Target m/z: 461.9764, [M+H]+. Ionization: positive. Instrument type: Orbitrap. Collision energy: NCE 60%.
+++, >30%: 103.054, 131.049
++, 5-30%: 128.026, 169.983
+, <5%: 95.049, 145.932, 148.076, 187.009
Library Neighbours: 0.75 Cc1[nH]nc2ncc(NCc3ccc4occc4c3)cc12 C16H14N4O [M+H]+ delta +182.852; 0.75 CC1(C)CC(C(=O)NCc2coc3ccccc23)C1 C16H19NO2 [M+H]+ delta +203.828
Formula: C18H15Cl4N3OS
Fragments: 169.983 C7H5ClNS+; 131.049 C9H7O+; 103.054 C8H7+
Class: Cinnamic acid amides
Smiles: O=C(C=Cc1ccccc1)NC(NC(=S)Nc1ccc(Cl)cc1)C(Cl)(Cl)Cl
